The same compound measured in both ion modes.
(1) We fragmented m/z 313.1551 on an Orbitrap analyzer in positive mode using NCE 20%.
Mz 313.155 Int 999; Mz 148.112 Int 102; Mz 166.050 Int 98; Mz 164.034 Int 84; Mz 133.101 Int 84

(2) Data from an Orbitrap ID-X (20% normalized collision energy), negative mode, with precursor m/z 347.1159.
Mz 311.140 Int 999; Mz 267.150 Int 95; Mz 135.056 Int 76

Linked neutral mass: 312.1478 from 313.1551 as [M+H]+, 312.1465 from 347.1159 as [M+Cl]-
1. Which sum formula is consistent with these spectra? C18H20N2O3
2. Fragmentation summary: from the [M+Cl]- precursor, 311.140 C18H19N2O3-, 267.150 C17H19N2O-, 135.056 C7H7N2O-
3. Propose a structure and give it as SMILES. Cc1ncc(C(=O)O)cc1C(=O)NCc1ccc(C(C)C)cc1
